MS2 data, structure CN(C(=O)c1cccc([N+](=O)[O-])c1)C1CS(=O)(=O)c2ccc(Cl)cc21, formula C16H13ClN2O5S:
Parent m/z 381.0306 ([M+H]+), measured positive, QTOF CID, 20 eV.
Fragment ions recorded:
TALL, 30-100% | 150.0192 [C7H4NO3+] 181.0616 [C8H9N2O3+]
MEDIUM, 5-30% | 200.9778 [C8H6ClO2S+]
SHORT, 0-5% | 381.0298 [C16H14ClN2O5S+]
CCS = 182.5
